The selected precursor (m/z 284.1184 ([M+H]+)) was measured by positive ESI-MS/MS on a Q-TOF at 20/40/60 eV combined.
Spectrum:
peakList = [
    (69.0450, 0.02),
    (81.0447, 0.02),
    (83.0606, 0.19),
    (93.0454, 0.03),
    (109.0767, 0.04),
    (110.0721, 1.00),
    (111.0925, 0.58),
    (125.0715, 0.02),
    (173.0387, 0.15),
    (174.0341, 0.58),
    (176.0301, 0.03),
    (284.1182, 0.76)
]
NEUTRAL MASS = 283.1103
PRECURSOR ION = C11H18N5O2S+
FRAGMENTS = 174.0341 C5H8N3O2S+, 111.0925 C6H11N2+, 110.0721 C5H8N3+
FORMULA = C11H17N5O2S
RDBE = 6
GROUPS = aniline nitrogen; sulfonamide; pyrazole
SMILES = Cc1cc(NS(=O)(=O)c2c(C)nn(C)c2C)n(C)n1
